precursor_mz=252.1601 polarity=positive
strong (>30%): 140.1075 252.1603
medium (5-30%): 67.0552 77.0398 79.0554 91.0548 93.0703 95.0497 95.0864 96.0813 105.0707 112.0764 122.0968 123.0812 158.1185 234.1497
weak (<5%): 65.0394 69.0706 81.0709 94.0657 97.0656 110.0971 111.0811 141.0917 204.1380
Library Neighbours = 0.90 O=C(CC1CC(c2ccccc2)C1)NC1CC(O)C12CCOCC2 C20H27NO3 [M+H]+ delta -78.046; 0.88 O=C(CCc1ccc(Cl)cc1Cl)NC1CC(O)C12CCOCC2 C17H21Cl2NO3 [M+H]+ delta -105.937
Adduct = [M+H]+
Formula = C14H21NO3
Groups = amide; alcohol
Smiles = O=C(NC1CC(O)C12CCOCC2)C1CC=CC1
Instrument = Bruker timsTOF Pro 2
Collision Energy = stepped 20/40/60 eV
Ccs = 155.6
